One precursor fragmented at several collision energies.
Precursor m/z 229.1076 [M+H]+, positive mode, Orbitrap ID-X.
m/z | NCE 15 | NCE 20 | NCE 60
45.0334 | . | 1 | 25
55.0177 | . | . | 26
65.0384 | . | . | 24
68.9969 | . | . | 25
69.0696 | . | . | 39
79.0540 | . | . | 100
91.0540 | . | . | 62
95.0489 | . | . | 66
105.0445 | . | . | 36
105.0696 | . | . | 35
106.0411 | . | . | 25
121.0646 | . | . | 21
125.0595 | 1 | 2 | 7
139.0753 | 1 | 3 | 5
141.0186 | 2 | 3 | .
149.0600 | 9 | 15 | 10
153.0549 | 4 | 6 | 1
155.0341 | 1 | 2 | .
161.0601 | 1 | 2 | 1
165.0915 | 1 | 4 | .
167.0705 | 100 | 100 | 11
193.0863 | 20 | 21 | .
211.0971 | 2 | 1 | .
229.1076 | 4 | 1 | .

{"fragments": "193.0863 C11H13O3+; 167.0705 C9H11O3+; 149.0600 C9H9O2+; 121.0646 C8H9O+; 106.0411 C7H6O+; 95.0489 C6H7O+; 55.0177 C3H3O+; 45.0334 C2H5O+", "formula": "C11H16O5", "class": "Pyrans / Pyranones and derivatives", "np_class": "Polyketides / Cyclic polyketides", "name": "(7S,8R)-(-)-Chlamydospordiol", "smiles": "COc1cc(=O)oc(C(C)C(C)O)c1CO"}
